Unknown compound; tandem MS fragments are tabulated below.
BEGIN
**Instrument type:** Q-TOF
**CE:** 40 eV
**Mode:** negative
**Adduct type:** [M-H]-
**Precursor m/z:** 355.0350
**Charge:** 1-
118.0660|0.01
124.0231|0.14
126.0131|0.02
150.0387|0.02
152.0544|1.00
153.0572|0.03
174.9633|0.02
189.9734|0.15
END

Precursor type [M-H]-; M(neutral) = 355.0350 + 1.0073 = 356.0423 Da.
163 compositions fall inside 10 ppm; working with C15H17ClN2O2S2 (+0.8 ppm; RDBE 8).
Candidate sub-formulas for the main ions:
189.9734 C6H5ClNO2S-, loss of C9H11NS
152.0544 C8H10NS-, loss of C7H6ClNO2S
124.0231 C6H6NS-, loss of C9H10ClNO2S
Matched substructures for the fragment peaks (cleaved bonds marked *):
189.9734 *NS(=O)(=O)c1cccc(Cl)c1
152.0544 *Cc1nc2c(s1)CCCC2
Answer: C15H17ClN2O2S2, c12nc(CCNS(=O)(=O)c3cccc(Cl)c3)sc1CCCC2
